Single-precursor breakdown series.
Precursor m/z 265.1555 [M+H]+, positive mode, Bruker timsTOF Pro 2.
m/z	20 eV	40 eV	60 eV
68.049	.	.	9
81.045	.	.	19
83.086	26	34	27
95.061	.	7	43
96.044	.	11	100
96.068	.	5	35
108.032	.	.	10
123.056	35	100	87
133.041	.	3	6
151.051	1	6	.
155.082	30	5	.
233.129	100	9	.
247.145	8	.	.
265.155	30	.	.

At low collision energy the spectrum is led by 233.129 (C13H17N2O2+); at high energy, 96.044 (C5H6NO+) takes over.
Main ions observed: 233.129 C13H17N2O2+; 155.082 C7H11N2O2+; 123.056 C6H7N2O+; 96.068 C5H8N2+; 96.044 C5H6NO+; 95.061 C5H7N2+; 83.086 C6H11+. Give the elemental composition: C14H20N2O3. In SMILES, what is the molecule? COC(=O)c1cc(NC(=O)C2CCCCC2)cn1C.
